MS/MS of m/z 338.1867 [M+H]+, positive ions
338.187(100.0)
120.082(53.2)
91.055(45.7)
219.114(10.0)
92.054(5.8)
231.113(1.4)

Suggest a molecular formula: C20H23N3O2
Which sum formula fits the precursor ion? C20H24N3O2+
Which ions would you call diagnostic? 91.055 = benzyl/tropylium
Note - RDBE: 11
Compound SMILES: Cc1cccc(CCNC(=O)C2CC(=O)N(Cc3ccccc3)C2)n1
Which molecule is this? 1-benzyl-N-[2-(6-methylpyridin-2-yl)ethyl]-5-oxopyrrolidine-3-carboxamide
Instrument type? Bruker timsTOF Pro 2
Energy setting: 20/40/60 eV combined
Collision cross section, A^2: 178.2
